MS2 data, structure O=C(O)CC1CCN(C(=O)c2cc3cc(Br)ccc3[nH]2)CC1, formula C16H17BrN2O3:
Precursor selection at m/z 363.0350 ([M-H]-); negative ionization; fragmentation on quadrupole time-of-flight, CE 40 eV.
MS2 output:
peakList = [
    (319.045, 100, "C15H16BrN2O-"),
    (193.961, 66, "C8H5BrN-"),
    (78.919, 38, "Br-"),
    (236.967, 19, "C9H6BrN2O-"),
    (345.024, 14, "C16H14BrN2O2-"),
    (363.035, 10, "C16H16BrN2O3-"),
    (239.120, 5, "C15H15N2O-"),
    (192.954, 2, "C8H4BrN-")
]
CCS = 185.3
